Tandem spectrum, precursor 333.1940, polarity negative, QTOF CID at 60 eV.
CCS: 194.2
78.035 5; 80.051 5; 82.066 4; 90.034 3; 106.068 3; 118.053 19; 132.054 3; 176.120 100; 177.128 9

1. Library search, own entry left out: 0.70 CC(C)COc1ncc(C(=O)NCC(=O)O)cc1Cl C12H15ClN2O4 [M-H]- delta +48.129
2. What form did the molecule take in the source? [M-H]-
3. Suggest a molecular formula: C17H26N4O3
4. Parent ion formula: C17H25N4O3-
5. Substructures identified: carboxylic acid, amide, tertiary amine, pyridine, piperazine
6. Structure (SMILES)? CC(C)CC(NC(=O)c1ccnc(N2CCN(C)CC2)c1)C(=O)O
